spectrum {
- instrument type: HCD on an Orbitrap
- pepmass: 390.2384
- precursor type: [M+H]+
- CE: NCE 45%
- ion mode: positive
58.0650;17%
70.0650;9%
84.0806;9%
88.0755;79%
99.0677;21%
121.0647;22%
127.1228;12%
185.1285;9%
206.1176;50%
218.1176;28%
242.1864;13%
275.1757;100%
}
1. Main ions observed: 275.1757 C16H23N2O2+; 242.1864 C12H24N3O2+; 218.1176 C13H16NO2+; 206.1176 C12H16NO2+; 121.0647 C8H9O+; 99.0677 C5H9NO+; 88.0755 C4H10NO+; 58.0650 C3H8N+
2. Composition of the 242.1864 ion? C12H24N3O2+
3. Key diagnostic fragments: 70.0650 = pyrrolinium (proline/pyrrolidine immonium)
4. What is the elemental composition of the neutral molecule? C21H31N3O4
5. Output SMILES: COCCN1CCC(N2CCCN(C(=O)COc3cccc(C)c3)CC2)C1=O
6. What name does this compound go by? 1-(2-METHOXYETHYL)-3-{4-[2-(3-METHYLPHENOXY)ACETYL]-1,4-DIAZEPAN-1-YL}PYRROLIDIN-2-ONE
